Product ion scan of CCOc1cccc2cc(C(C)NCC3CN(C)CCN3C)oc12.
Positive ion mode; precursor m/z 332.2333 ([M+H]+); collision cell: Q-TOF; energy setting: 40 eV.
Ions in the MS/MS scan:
105.071 6 C8H9+
127.124 3 C7H15N2+
133.065 9 C9H9O+
160.053 2
161.060 34 C10H9O2+
189.092 100 C12H13O2+
